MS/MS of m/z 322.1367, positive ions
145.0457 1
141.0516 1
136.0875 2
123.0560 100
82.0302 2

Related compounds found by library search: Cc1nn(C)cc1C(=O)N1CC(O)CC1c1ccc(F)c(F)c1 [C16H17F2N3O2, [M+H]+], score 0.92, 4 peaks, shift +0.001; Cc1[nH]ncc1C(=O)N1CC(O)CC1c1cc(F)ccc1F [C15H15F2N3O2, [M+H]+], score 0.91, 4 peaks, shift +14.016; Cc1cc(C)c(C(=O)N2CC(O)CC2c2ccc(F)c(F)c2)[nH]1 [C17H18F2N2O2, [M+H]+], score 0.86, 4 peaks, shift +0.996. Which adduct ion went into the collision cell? [M+H]+. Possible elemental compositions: C16H17F2N3O2 (+1.7 ppm), C11H18ClF2N7 (+4.3 ppm), C9H14F3N9O (+6.5 ppm), C9H22F2N3O5P (+9.1 ppm); 42 CHNOPSFCl formulas within 10 ppm. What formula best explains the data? C16H17F2N3O2. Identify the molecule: 5-(2,5-difluorophenyl)-1-(1,3-dimethyl-1H-pyrazole-4-carbonyl)pyrrolidin-3-ol. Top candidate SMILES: Cc1nn(C)cc1C(=O)N1CC(O)CC1c1cc(F)ccc1F. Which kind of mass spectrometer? Bruker timsTOF Pro 2. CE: 40 eV. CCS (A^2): 168.5.
